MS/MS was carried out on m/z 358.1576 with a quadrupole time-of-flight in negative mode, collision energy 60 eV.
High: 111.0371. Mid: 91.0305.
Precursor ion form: [M-H]-
Q: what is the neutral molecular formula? C19H22FN3O3
Anyone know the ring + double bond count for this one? 10
Which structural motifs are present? methoxy, urea, benzene ring, pyridine, aryl fluoride
Molecular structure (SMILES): COc1ccc(CNC(=O)Nc2ccncc2F)c(OC2CCCC2)c1
